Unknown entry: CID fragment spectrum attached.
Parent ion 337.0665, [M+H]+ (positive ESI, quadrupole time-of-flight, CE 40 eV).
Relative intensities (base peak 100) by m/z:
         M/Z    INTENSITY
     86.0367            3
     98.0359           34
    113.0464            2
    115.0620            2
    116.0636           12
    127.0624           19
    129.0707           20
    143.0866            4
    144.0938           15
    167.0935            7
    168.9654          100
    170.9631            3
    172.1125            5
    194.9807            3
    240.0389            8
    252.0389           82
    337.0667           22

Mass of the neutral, [M+H]+ basis: 337.0665 - 1.0073 = 336.0592 Da
Elemental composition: C14H17BrN4O, +1.9 ppm, RDBE 8.
Here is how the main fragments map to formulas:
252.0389 C12H15BrN+, loss of C2H3N3O
168.9654 C7H6Br+, loss of C7H12N4O
129.0707 C10H9+, loss of C4H9BrN4O
127.0624 C4H7N4O+, loss of C10H11Br
98.0359 C3H4N3O+, loss of C11H14BrN
Each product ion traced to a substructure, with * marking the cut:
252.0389 *CN1CCCC1Cc1ccc(Br)cc1
168.9654 *Cc1ccc(Br)cc1
127.0624 *CN(*)Cc1nc(=O)[nH][nH]1
98.0359 *Cc1nc(=O)[nH][nH]1
The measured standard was 5-({2-[(4-bromophenyl)methyl]pyrrolidin-1-yl}methyl)-2,3-dihydro-1H-1,2,4-triazol-3-one (C14H17BrN4O), SMILES O=c1nc(CN2CCCC2Cc2ccc(Br)cc2)[nH][nH]1.
